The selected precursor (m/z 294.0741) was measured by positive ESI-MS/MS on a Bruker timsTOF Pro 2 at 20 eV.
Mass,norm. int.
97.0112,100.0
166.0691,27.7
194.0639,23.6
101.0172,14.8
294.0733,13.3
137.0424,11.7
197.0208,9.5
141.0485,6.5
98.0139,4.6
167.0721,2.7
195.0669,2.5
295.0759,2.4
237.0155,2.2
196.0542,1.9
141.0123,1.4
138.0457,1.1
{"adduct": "[M+H]+", "formula": "C13H15N3OS2", "name": "2-{cyclopropyl[(thiophen-3-yl)methyl]amino}-N-(1,3-thiazol-2-yl)acetamide", "smiles": "O=C(CN(Cc1ccsc1)C1CC1)Nc1nccs1"}
